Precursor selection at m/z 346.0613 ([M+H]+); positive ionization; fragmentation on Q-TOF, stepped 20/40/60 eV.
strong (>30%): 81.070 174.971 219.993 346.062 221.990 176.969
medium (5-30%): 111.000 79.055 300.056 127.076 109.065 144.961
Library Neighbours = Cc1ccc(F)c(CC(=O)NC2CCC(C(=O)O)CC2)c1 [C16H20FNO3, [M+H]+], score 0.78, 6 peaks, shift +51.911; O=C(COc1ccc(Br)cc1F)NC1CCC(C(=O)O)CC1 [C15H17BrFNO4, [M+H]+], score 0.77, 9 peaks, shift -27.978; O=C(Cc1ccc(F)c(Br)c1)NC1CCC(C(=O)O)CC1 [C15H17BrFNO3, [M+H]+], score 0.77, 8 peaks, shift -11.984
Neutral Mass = 345.0535
Candidate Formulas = C15H17Cl2NO4 (+1.6 ppm), C12H18Cl2FNO5 (-1.7 ppm), C12H5F2N9O2 (+1.7 ppm), C21H12ClNO2 (-4.7 ppm), C10H13F2NO10 (+9.5 ppm); 105 CHNOPSFCl formulas within 10 ppm
Formula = C15H17Cl2NO4
Groups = carboxylic acid, amide, benzene ring, aryl chloride
Smiles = O=C(COc1cc(Cl)ccc1Cl)NC1CCC(C(=O)O)CC1
